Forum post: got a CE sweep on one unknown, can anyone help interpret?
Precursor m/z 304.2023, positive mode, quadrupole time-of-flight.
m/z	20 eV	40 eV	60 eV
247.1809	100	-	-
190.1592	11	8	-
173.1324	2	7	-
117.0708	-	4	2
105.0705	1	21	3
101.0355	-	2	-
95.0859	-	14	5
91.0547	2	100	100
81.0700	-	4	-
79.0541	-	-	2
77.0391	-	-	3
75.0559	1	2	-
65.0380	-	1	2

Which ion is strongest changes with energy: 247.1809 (C15H23N2O+) at the low end, 91.0547 (C7H7+) at the high end.
Adduct: [M+H]+
Fragments: 247.1809 C15H23N2O+, 190.1592 C13H20N+, 105.0705 C8H9+, 95.0859 C7H11+, 91.0547 C7H7+
Formula: C17H25N3O2
Smiles: CNC(=O)NCC(=O)NCC1(Cc2ccccc2)CCCC1
